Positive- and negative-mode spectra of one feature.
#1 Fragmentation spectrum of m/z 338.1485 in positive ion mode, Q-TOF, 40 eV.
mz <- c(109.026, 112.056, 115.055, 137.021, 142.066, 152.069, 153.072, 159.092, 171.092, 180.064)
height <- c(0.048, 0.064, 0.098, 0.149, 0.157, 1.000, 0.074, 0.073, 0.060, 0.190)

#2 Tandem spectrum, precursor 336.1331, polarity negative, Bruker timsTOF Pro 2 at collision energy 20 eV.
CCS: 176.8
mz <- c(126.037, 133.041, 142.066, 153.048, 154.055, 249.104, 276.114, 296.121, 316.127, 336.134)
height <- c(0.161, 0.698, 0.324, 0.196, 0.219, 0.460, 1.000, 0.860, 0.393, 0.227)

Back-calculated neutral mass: 337.1412 from 338.1485 as [M+H]+; 337.1404 from 336.1331 as [M-H]-.
Which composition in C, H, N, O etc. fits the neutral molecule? C17H18F3N3O. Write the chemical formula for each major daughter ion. from the [M+H]+ precursor, 180.064 C7H9F3NO+, 159.092 C7H12FN2O+, 152.069 C6H9F3N+, 142.066 C7H9FNO+, 137.021 C5H4F3O+. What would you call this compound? (3S,4S)-N-[1-(3-cyanophenyl)cyclopropyl]-1-methyl-4-(trifluoromethyl)pyrrolidine-3-carboxamide. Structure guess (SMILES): CN1CC(C(=O)NC2(c3cccc(C#N)c3)CC2)C(C(F)(F)F)C1.
